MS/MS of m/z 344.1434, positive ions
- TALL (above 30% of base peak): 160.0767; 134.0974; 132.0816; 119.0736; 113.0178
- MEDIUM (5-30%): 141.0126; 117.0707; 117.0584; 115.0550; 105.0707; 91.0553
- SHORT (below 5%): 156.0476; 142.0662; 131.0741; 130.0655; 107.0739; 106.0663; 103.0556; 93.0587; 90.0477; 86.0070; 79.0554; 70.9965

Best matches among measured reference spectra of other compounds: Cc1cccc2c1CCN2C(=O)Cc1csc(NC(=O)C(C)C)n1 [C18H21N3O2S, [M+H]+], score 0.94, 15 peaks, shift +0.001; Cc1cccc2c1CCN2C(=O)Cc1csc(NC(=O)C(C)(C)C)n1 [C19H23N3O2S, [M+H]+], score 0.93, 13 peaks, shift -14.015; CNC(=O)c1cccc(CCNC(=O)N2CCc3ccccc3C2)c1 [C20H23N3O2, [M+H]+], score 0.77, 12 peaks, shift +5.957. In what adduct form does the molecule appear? [M+H]+. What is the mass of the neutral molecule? 343.1354. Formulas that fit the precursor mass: C26H17N (+0.1 ppm), C16H15F2N7 (+1.2 ppm), C18H21N3O2S (+2.0 ppm), C15H25ClF3NS (+3.8 ppm), C15H20ClF2N5 (-4.1 ppm); 60 CHNOPSFCl formulas within 10 ppm. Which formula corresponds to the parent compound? C18H21N3O2S. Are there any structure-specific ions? 91.0553 = benzyl/tropylium. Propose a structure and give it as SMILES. Cc1cccc2c1N(C(=O)Cc1csc(NC(=O)C(C)C)n1)CC2. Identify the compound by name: 2-methyl-N-{4-[2-(7-methyl-2,3-dihydro-1H-indol-1-yl)-2-oxoethyl]-1,3-thiazol-2-yl}propanamide. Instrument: Bruker timsTOF Pro 2. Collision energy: 60 eV. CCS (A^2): 188.0.
